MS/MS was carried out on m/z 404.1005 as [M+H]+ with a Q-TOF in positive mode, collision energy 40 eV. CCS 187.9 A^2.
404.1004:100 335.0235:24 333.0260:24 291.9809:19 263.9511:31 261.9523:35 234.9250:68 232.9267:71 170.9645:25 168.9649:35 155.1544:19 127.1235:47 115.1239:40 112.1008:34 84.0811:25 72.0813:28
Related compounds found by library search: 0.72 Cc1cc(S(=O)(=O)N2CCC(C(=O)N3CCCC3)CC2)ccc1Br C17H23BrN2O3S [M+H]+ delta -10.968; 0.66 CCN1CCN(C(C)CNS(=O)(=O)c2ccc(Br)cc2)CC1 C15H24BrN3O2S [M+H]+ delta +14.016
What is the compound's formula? C16H26BrN3O2S
Identify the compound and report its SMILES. CCN1CCN(CCCNS(=O)(=O)c2ccc(Br)c(C)c2)CC1
